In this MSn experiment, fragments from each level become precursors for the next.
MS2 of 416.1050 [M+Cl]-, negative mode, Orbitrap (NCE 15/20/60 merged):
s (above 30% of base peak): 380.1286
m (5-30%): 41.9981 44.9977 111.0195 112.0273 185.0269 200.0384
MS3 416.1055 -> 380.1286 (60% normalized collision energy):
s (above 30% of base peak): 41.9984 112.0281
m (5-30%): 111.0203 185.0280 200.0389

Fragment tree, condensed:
C17H23ClN3O5S- -(ClH)-> C17H22N3O5S-
Question: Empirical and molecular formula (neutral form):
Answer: C17H23N3O5S
Question: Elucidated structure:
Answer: COCc1ccccc1S(=O)(=O)N1CCC(C2(C)NC(=O)NC2=O)CC1
